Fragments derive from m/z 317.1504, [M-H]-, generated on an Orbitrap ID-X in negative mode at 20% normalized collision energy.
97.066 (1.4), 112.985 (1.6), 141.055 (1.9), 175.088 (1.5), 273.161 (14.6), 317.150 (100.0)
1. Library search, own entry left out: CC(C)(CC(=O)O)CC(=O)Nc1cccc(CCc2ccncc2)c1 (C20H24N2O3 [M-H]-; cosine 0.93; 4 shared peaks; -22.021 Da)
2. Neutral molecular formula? C17H22N2O4
3. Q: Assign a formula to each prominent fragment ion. 273.161 C16H21N2O2-
4. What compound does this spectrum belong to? 5-[(1-acetyl-2,3-dihydro-1H-indol-5-yl)amino]-3,3-dimethyl-5-oxopentanoic acid
5. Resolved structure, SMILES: CC(=O)N1CCc2cc(NC(=O)CC(C)(C)CC(=O)O)ccc21
